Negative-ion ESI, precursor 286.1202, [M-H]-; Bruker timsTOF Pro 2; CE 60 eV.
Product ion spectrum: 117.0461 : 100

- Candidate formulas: C15H17N3O3 (+1.7 ppm), C13H22NO4P (-4.1 ppm), C8H14FN9O2 (+7.1 ppm); 28 CHNOPSFCl formulas within 10 ppm
- Which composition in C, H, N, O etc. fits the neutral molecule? C15H17N3O3
- Which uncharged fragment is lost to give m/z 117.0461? C8H11NO3
- Predicted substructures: carboxylic acid, amide, pyridine
- Canonical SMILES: c12cccnc1[nH]c(C(=O)NC1CCC(C(=O)O)CC1)c2
